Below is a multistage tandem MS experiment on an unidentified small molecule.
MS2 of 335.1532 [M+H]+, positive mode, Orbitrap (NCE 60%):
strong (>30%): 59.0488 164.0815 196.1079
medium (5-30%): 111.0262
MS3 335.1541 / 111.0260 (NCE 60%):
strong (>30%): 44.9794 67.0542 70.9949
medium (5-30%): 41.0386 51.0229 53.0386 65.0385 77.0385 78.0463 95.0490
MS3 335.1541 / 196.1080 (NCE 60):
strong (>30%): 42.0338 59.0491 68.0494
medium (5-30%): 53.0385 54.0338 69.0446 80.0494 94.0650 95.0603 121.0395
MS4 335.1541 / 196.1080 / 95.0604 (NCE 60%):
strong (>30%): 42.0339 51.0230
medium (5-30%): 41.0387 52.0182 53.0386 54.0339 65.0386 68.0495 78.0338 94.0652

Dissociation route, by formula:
C16H23N4O2S+, minus C10H16N4O2 gives C6H7S+
C16H23N4O2S+, minus C7H9NS gives C9H14N3O2+, minus C4H7NO2 gives C5H7N2+
1. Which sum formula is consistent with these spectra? C16H22N4O2S
2. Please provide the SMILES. COCCn1nc(C)c(NC(=O)N2CCc3sccc3C2)c1C
